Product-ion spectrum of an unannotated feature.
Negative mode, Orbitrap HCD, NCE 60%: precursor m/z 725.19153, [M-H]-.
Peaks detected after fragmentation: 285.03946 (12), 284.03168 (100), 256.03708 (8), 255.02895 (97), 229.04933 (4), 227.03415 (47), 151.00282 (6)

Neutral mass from [M-H]-: 725.19153 + 1.0073 = 726.1988 Da.
Of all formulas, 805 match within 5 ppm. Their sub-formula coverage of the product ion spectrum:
C29H38N6O12S2 -0.1 ppm, 100%
C40H30F4N2O7 -0.1 ppm, 100%
C32H38O19 -2.6 ppm, 100%
Rather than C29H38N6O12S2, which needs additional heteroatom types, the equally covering C32H38O19 is selected (-2.6 ppm, RDBE 14).
Assigned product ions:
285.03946 C15H9O6-, loss of C17H28O13
284.03168 C15H8O6-, loss of C17H29O13
256.03708 C14H8O5-, loss of C18H29O14
255.02895 C14H7O5-, loss of C18H30O14
151.00282 C7H3O4-, loss of C25H34O15; flavonoid A-ring RDA ion (1,3A-)
Proposed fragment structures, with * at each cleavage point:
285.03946 *Oc1c(-c2ccc(O)cc2)oc2cc(O)cc(O)c2c1=O
284.03168 *Oc1c(-c2ccc(O)cc2)oc2cc(O)cc(O)c2c1=O
What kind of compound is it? Flavonoids
Which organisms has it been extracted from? Vicia faba, Phaseolus vulgaris, Camellia sinensis
The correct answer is Camelliaside B, C32H38O19, SMILES C1(O)C(O)C(COC2OC(C)C(O)C(O)C2O)OC(Oc2c(-c3ccc(O)cc3)oc3cc(O)cc(O)c3c2=O)C1OC1OCC(O)C(O)C1O.
